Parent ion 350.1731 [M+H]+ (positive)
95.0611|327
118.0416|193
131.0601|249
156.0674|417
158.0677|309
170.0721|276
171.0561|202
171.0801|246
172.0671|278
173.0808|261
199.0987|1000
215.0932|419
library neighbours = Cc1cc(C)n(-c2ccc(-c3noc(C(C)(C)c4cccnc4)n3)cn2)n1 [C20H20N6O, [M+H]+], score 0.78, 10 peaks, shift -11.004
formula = C18H19N7O
smiles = Cc1cc(C)n(-c2ccc(-c3noc(CCc4cnn(C)c4)n3)cn2)n1
instrument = Bruker timsTOF Pro 2
collision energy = 60 eV
ccs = 193.0
